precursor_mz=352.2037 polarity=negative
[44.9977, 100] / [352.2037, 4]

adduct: [M+HCOO]-
formula: C17H26FN3O
precursor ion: C18H27FN3O3-
rdbe: 6
groups: secondary amine, urea, benzene ring, piperidine, aryl fluoride
smiles: CC1(C)CC(NC(=O)NCc2cccc(F)c2)CC(C)(C)N1
instrument: Orbitrap ID-X
collision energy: 15% (normalized)
